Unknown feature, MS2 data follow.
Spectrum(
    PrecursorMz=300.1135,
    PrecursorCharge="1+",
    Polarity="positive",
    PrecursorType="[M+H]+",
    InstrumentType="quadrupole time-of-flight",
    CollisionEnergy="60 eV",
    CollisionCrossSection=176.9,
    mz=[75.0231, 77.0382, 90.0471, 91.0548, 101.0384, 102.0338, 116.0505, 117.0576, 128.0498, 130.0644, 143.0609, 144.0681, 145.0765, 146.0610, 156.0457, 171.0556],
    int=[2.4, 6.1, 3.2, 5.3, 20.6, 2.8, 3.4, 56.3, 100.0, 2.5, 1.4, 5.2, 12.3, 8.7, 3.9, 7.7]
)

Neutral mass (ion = [M+H]+): 300.1135 - 1.0073 = 299.1062 Da.
Candidates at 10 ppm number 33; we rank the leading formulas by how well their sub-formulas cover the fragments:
C11H15ClFN7 +0.2 ppm, 100%
C19H13N3O +1.2 ppm, 100%
C9H11F2N9O +2.5 ppm, 100%
C16H14FN3O2 -2.6 ppm, 100%
Result: C19H13N3O (+1.2 ppm, RDBE 15). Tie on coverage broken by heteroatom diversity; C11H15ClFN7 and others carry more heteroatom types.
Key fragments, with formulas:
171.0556 C10H7N2O+, loss of C9H7N
156.0457 C10H6NO+, loss of C9H8N2
145.0765 C9H9N2+, loss of C10H5NO
144.0681 C9H8N2+, loss of C10H6NO
128.0498 C9H6N+, loss of C10H8N2O
77.0382 C6H5+, loss of C13H9N3O; phenyl
Q: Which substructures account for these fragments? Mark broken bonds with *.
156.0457 *C(=O)c1cccc2ncccc12
145.0765 *Nc1ccc2ncccc2c1
144.0681 *Nc1ccc2ncccc2c1
Formula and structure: C19H13N3O; O=C(Nc1ccc2ncccc2c1)c1cccc2ncccc12
Exact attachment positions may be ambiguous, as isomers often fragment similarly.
